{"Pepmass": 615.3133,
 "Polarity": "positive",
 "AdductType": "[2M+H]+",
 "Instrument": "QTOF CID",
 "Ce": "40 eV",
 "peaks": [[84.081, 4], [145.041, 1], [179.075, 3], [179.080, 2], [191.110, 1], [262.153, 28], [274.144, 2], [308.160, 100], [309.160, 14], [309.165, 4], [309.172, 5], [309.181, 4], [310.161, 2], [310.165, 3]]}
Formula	C15H21N3O4
Fragments	308.160 C15H22N3O4+; 262.153 C14H20N3O2+; 84.081 C5H10N+
Smiles	CCCCn1nc(C(=O)N2CCC(C)(C(=O)O)C2)ccc1=O
